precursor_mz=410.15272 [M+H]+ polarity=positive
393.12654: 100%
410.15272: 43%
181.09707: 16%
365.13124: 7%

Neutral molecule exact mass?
409.1460
What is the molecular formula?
C22H23N3O3S
Major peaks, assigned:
393.12654 C22H21N2O3S+, 365.13124 C21H21N2O2S+, 181.09707 C9H13N2O2+
RDBE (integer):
13
Substructures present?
amide; imide; tertiary amine; benzene ring; piperidine
Structure, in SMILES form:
NC(=O)C1CCN(C2CC(=O)N(c3ccccc3Sc3ccccc3)C2=O)CC1
Identify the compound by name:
1-{2,5-dioxo-1-[2-(phenylsulfanyl)phenyl]pyrrolidin-3-yl}piperidine-4-carboxamide
Instrument:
Orbitrap ID-X
Energy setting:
20% (normalized)
